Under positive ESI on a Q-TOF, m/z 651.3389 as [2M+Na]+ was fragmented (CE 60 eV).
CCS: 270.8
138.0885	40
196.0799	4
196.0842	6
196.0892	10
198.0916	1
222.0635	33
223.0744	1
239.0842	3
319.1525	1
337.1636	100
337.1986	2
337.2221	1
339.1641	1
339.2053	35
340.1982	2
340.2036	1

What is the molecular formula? C17H22N4O2. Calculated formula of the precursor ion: C34H44N8NaO4+. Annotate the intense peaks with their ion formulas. 337.1636 C17H22N4NaO2+; 222.0635 C11H9N3NaO+; 196.0842 C10H11N3Na+; 138.0885 C6H13NNaO+. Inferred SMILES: c1ccccc1-n1cc(C)c(NC(=O)NC(CCO)C2CC2)n1. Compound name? 3-(1-cyclopropyl-3-hydroxypropyl)-1-(4-methyl-1-phenyl-1H-pyrazol-3-yl)urea.
